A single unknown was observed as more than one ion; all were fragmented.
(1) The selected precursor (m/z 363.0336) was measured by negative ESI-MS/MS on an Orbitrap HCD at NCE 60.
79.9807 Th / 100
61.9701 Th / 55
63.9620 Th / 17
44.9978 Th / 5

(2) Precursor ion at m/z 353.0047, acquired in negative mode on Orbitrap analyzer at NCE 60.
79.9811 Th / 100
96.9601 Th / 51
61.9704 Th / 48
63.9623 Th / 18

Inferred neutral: 318.0354 from 363.0336 as [M+HCOO]-; 318.0353 from 353.0047 as [M+Cl]-
- MolecularFormula: C11H12ClFN4O2S
- Key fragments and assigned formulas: from the [M+Cl]- precursor, 79.9811 H2NO2S-; 63.9623 O2S-; 61.9704 NOS-
- Connectivity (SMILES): NS(=O)(=O)CCc1cn(Cc2ccc(F)c(Cl)c2)nn1
